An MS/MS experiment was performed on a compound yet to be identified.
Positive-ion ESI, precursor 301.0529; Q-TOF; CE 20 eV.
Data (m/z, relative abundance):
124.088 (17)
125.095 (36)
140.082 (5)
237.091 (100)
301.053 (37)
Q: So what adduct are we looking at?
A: [M+H]+
Q: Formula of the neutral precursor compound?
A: C11H13ClN4O2S
Q: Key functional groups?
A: pyridine; aryl chloride
Q: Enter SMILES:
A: C(C)c1nnc(CS(=O)(=O)c2ncccc2Cl)n1C
